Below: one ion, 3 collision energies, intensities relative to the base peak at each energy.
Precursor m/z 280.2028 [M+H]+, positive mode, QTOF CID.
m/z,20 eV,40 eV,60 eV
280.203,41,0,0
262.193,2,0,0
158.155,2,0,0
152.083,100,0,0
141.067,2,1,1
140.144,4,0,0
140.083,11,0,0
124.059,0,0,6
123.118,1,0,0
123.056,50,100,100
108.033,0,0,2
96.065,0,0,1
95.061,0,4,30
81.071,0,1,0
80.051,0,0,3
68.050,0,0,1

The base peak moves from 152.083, C7H10N3O+, at the lowest energy to 123.056, C6H7N2O+, at the highest.
- Which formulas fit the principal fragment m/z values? 152.083 C7H10N3O+, 140.083 C6H10N3O+, 123.056 C6H7N2O+, 95.061 C5H7N2+
- Formula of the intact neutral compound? C15H25N3O2
- Please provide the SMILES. CCc1nc(C(=O)NCC2CCOC2C(C)(C)C)c[nH]1
